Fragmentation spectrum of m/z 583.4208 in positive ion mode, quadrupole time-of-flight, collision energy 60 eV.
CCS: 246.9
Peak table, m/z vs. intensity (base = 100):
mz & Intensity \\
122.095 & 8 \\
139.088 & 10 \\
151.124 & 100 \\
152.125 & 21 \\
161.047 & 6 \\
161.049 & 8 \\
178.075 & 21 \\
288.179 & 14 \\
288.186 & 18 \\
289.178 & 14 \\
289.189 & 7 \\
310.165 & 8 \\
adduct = [2M+H]+
formula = C15H25N5O
smiles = CCc1nn(C)c(CC)c1CNc1nnc(C(C)(C)C)o1
name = 5-tert-butyl-N-[(3,5-diethyl-1-methyl-1H-pyrazol-4-yl)methyl]-1,3,4-oxadiazol-2-amine
